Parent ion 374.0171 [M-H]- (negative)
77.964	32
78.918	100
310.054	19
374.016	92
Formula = C13H18BrN3O3S
Fragments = 78.918 Br-, 77.964 NO2S-
Smiles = Cc1c(C(=O)N2CCC(CN)C2)cc(Br)cc1S(N)(=O)=O
Name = 3-[3-(aminomethyl)pyrrolidine-1-carbonyl]-5-bromo-2-methylbenzene-1-sulfonamide
Instrument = Bruker timsTOF Pro 2
Collision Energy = 40 eV
Ccs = 182.4
